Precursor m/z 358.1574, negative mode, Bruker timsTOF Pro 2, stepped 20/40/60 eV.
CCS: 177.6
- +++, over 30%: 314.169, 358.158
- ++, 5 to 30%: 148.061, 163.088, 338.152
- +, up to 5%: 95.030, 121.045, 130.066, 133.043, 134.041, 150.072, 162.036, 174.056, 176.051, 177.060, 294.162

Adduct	[M-H]-
Candidate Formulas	C19H22FN3O3 (+0.4 ppm), C14H31ClFN3S2 (+4.1 ppm), C18H27ClFNO3 (-4.7 ppm), C12H25N9S2 (-7.7 ppm); 63 CHNOPSFCl formulas within 10 ppm
Formula	C19H22FN3O3
Smiles	Cc1nn(C)c(C)c1C(C)C(=O)N1CCc2c(F)ccc(C(=O)O)c2C1
